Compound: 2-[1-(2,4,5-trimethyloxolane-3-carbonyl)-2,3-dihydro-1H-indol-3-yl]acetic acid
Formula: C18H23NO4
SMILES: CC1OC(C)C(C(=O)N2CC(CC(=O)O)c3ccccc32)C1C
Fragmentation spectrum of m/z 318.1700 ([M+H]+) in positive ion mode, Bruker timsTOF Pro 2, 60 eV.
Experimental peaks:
mz,intensity,formula
69.0709,3,C5H9+
77.0398,8,C6H5+
91.0546,37,C7H7+
95.0861,6,C7H11+
97.0654,21,C6H9O+
103.0547,15,C8H7+
115.0548,16,C9H7+
117.0578,9,C8H7N+
118.0658,100,C8H8N+
128.0502,9,C9H6N+
130.0659,88,C9H8N+
132.0811,3,C9H10N+
142.0664,4,C10H8N+
143.0737,5,C10H9N+
144.0807,19,C10H10N+
158.0609,23,C10H8NO+
158.0966,4,C11H12N+
168.0814,4,C12H10N+
170.0978,4,C12H12N+
184.0764,5,C12H10NO+
